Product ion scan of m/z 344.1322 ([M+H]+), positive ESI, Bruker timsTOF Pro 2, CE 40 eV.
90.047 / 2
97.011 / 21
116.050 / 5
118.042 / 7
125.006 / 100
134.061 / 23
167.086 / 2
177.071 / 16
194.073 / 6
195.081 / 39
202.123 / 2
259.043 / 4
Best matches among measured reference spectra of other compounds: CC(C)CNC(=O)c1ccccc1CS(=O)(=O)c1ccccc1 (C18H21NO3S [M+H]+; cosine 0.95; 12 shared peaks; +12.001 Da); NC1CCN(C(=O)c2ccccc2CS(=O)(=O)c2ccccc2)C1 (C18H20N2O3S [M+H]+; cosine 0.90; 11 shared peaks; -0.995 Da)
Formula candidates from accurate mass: C19H21NO3S (+2.1 ppm), C14H25ClF2NO2P (-8.8 ppm), C15H17N7OS (+9.9 ppm); 63 CHNOPSFCl formulas within 10 ppm
Proposed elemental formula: C19H21NO3S
Q: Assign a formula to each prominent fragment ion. 134.061 C8H8NO+, 125.006 C6H5OS+, 97.011 C5H5S+
Structure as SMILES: O=C(NC1CCCC1)c1ccccc1CS(=O)(=O)c1ccccc1
